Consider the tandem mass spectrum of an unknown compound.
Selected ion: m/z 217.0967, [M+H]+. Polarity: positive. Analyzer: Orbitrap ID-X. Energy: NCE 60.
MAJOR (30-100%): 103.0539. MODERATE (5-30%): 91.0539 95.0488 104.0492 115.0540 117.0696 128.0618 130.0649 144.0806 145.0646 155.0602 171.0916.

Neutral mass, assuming [M+H]+: 217.0967 - 1.0073 = 216.0894 Da.
4 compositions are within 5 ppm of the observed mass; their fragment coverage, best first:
C12H12N2O2 -2.1 ppm, 100%
C7H13ClN6 +1.9 ppm, 6%
C9H16ClF3 +0.7 ppm, 0%
C7H12F4N2O +3.9 ppm, 0%
The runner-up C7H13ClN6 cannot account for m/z 171.0916, which C12H12N2O2 explains as C11H11N2+.
Looks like C12H12N2O2 is the answer: fragments fit, -2.1 ppm, RDBE 8.
Can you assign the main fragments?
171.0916 C11H11N2+, loss of formic acid (or H2O + CO) (CH2O2)
155.0602 C10H7N2+, loss of C2H6O2
Substructures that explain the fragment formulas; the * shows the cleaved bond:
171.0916 *Cn1cc(-c2ccccc2)c(C)n1
155.0602 *n1cc(-c2ccccc2)c(C)n1
Structure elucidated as Cc1nn(CC(=O)O)cc1-c1ccccc1; its formula is C12H12N2O2.
